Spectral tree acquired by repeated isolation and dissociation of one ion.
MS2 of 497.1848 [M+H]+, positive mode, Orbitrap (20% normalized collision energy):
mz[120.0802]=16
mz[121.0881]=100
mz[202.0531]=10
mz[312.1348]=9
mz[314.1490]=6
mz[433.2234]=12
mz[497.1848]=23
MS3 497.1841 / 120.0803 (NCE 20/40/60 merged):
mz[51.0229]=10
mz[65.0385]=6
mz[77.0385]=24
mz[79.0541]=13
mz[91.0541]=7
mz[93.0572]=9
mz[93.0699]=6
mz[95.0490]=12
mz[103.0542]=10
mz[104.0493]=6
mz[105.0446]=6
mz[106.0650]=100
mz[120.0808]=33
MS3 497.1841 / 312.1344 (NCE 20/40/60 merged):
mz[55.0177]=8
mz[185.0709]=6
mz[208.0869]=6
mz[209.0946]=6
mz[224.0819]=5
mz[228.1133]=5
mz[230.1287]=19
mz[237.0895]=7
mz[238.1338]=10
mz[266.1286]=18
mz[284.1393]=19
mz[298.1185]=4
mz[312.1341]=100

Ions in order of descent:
C25H29N4O5S+, minus C17H19N3O5S gives C8H10N+
C25H29N4O5S+, minus C8H11NO2S gives C17H18N3O3+
Formula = C25H28N4O5S
Smiles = CCCc1nn2c(c1-c1ccc(OC)c(S(=O)(=O)Nc3ccc(CC)cc3)c1)NC(=O)CCC2=O
